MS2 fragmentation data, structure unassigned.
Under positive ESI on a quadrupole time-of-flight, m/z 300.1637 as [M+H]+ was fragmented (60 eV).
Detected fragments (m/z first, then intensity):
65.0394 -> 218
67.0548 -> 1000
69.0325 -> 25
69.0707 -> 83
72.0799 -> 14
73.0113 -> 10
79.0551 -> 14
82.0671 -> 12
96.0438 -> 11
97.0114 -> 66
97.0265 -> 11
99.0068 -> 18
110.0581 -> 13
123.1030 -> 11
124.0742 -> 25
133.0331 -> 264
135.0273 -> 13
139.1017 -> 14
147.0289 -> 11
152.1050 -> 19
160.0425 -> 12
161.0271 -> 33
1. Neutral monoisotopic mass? 299.1555
2. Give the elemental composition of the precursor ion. C15H26NO3S+
3. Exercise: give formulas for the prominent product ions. 161.0271 C6H9O3S+, 133.0331 C5H9O2S+, 97.0114 C5H5S+, 69.0707 C5H9+, 67.0548 C5H7+, 65.0394 C5H5+
4. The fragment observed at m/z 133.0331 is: C5H9O2S+
5. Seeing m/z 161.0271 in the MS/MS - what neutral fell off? C9H17N
6. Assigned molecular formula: C15H25NO3S
7. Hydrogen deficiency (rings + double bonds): 4
8. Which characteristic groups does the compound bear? amide
9. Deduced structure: O=C(C1CCS(=O)(=O)CC1)N(CC1CCC1)CC1CC1
